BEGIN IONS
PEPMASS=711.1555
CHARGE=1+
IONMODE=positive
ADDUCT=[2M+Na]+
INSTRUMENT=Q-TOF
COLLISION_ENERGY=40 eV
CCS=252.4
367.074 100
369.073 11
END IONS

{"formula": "C17H16N2O4S"}
